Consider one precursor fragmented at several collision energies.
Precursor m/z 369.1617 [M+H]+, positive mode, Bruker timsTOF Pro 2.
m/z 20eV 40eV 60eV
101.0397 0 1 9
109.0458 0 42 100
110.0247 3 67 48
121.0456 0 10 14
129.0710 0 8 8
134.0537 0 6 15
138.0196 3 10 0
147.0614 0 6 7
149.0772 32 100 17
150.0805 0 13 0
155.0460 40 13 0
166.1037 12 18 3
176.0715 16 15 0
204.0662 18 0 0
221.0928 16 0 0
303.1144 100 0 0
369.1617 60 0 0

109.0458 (C7H6F+) becomes the base peak at high energy, while 303.1144 (C16H16FN2O3+) holds that role at low energy.
FORMULA: C21H21FN2O3
SMILES: O=C(CN1C(=O)C2C3C=CC(C3)C2C1=O)NCC1(c2ccccc2F)CC1
